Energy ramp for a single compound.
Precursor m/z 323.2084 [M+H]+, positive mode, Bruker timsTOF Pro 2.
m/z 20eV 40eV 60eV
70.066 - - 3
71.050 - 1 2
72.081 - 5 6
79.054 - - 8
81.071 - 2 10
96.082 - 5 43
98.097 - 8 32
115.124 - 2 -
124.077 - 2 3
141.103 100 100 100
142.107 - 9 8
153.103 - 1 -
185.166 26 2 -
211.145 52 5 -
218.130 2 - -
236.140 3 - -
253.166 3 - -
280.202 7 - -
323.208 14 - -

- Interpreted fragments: 211.145 C11H19N2O2+; 185.166 C10H21N2O+; 141.103 C7H13N2O+; 98.097 C6H12N+; 96.082 C6H10N+
- Deduce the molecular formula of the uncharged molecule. C16H26N4O3
- In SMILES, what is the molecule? Cc1noc(C)c1NC(=O)N1CCCC(CNC(=O)C(C)C)C1
